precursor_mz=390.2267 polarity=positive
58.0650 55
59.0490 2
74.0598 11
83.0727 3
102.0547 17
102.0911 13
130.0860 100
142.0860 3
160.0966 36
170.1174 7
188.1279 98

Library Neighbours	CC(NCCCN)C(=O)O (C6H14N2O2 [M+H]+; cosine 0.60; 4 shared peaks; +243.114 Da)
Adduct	[M]+
Formula	C22H32NO5+
Name	Sofpironium
Smiles	CCOC(=O)C[N+]1(C)CCC(OC(=O)C(O)(c2ccccc2)C2CCCC2)C1
Instrument	Orbitrap ID-X
Collision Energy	45% (normalized)
